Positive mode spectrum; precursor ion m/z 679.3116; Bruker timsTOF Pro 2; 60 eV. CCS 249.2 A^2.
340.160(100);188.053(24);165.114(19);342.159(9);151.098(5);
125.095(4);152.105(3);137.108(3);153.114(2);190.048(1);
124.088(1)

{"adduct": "[2M+H]+", "formula": "C18H21N5S", "fragments": "340.160 C18H22N5S+, 188.053 C11H10NS+, 165.114 C8H13N4+, 151.098 C7H11N4+, 125.095 C6H11N3+", "smiles": "CCc1nnc2n1CCN(Cc1sc(-c3ccccc3)nc1C)C2"}
